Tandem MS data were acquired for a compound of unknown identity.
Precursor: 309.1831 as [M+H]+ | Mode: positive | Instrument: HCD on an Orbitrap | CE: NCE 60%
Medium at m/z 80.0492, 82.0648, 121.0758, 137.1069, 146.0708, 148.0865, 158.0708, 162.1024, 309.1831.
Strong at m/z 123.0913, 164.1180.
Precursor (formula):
C17H21N6+
Identify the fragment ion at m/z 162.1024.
C9H12N3+
Fragment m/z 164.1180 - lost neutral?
C8H7N3
Predicted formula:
C17H20N6
What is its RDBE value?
11
SMILES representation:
Cc1nc(C)c(C)c(N2CCN(c3cnccc3C#N)CC2)n1
